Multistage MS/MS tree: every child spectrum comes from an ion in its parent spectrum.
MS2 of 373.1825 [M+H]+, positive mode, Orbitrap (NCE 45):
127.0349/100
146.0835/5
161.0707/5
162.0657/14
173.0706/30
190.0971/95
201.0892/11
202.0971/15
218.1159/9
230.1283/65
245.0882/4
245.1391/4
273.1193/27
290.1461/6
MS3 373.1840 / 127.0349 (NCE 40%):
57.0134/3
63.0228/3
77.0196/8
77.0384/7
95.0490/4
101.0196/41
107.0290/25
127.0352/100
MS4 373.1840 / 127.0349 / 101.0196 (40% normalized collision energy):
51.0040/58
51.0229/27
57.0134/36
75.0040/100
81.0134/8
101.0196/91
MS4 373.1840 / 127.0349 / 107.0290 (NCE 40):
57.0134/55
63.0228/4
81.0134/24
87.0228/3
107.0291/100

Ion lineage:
C20H23F2N4O+, minus C13H18N4O gives C7H5F2+, minus C2H2 gives C5H3F2+
C20H23F2N4O+, minus C13H18N4O gives C7H5F2+, minus FH gives C7H4F+
- Which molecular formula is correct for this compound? C20H22F2N4O
- Name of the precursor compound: N-CYCLOPROPYL-6-(3-{[(3,4-DIFLUOROPHENYL)METHYL]AMINO}PYRROLIDIN-1-YL)PYRIDINE-3-CARBOXAMIDE
- Elucidated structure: O=C(NC1CC1)c1ccc(N2CCC(NCc3ccc(F)c(F)c3)C2)nc1
